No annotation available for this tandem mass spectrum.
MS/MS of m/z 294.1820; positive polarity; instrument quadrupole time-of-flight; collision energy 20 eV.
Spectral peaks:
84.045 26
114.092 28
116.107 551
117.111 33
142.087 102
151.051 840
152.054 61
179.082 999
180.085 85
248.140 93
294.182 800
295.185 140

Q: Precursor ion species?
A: [M+H]+
Q: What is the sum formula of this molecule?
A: C15H23N3O3
Q: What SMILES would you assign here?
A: CCOc1ncc(C)cc1NC(=O)N1CCCOC(C)C1
